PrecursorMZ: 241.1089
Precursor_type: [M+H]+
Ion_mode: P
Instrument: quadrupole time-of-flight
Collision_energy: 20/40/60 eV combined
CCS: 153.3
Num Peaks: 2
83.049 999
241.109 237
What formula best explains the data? C13H12N4O
Structure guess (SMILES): CC1(c2nc(-c3n[nH]c4ccccc34)no2)CC1
